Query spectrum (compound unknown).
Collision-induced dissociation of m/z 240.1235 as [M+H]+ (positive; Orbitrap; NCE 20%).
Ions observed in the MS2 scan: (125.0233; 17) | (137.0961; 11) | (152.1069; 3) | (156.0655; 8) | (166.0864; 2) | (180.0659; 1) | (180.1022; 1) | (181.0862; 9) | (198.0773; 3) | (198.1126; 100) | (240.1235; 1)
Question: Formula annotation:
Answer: C12H17NO4
Question: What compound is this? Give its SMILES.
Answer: COc1cc(C(NC(C)=O)C(C)C)oc(=O)c1
Question: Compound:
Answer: Campyrone C
Question: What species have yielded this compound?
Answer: Aspergillus niger
